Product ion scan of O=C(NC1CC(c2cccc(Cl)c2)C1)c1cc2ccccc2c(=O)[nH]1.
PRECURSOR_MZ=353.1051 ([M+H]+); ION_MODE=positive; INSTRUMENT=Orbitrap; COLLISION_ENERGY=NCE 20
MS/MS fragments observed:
129.070 7 C10H9+
130.078 6 C10H10+
162.055 6
165.047 76 C10H10Cl+
171.056 3 C10H7N2O+
189.066 44 C10H9N2O2+
190.050 100
353.105 28 C20H18ClN2O2+
